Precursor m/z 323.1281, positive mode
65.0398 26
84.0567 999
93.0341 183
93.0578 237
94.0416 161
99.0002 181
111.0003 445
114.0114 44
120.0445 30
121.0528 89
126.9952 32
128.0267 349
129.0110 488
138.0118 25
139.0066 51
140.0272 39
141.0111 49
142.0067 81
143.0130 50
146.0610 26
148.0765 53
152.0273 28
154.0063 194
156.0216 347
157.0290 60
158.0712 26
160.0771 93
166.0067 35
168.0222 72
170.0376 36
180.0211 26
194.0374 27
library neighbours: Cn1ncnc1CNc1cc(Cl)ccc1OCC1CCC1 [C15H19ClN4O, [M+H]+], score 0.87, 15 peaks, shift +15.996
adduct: [M+H]+
candidate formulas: C12H22N2O6S (+3.0 ppm), C15H19ClN4O2 (+3.6 ppm), C10H16F6N4O (-6.2 ppm), C14H23ClO6 (+7.8 ppm); 59 CHNOPSFCl formulas within 10 ppm
formula: C15H19ClN4O2
fragments: 156.0216 C7H7ClNO+; 154.0063 C7H5ClNO+; 129.0110 C6H6ClO+; 128.0267 C6H7ClN+; 111.0003 C6H4Cl+; 99.0002 C5H4Cl+; 93.0341 C6H5O+; 84.0567 C3H6N3+
rdbe: 8
smiles: Cn1cnnc1CNc1cc(Cl)ccc1OCC1CCCO1
instrument: Bruker timsTOF Pro 2
collision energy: 60 eV
ccs: 171.2
